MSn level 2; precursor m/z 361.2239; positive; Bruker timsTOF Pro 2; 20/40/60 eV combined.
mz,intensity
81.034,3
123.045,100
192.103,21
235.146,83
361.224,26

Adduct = [M+H]+
Neutral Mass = 360.2161
Formula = C19H28N4O3
Smiles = Cc1cc(C(=O)NC2CCN(Cc3nc(C(C)(C)C)no3)CC2)c(C)o1
